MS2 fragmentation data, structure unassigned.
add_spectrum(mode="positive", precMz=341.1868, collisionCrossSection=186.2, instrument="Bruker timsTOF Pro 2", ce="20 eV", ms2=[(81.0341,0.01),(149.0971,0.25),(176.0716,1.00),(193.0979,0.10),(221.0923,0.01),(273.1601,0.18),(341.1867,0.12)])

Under [M+H]+, neutral M equals 341.1868 - 1.0073 = 340.1795 Da.
Filtering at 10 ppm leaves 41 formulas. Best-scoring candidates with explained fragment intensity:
C20H24N2O3 +2.4 ppm, 100%
C15H25ClN6O +5.0 ppm, 100%
C14H25N6O2P +5.5 ppm, 100%
C13H21FN8O2 +7.0 ppm, 100%
Coverage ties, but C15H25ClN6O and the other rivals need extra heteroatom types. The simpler C20H24N2O3 is right (+2.4 ppm; RDBE 10).
Candidate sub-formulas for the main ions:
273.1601 C16H21N2O2+, loss of C4H4O
193.0979 C10H13N2O2+, loss of C10H12O
176.0716 C10H10NO2+, loss of C10H15NO
149.0971 C10H13O+, loss of C10H12N2O2
Explained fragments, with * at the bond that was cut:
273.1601 *C1CC(C)CCN1C(=O)c1ccc(CNC(C)=O)cc1
193.0979 *N(*)C(=O)c1ccc(CNC(C)=O)cc1
176.0716 *C(=O)c1ccc(CNC(C)=O)cc1
149.0971 *CCC(C)CC(*)c1ccco1
Annotated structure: N-({4-[2-(furan-2-yl)-4-methylpiperidine-1-carbonyl]phenyl}methyl)acetamide (C20H24N2O3), CC(=O)NCc1ccc(C(=O)N2CCC(C)CC2c2ccco2)cc1
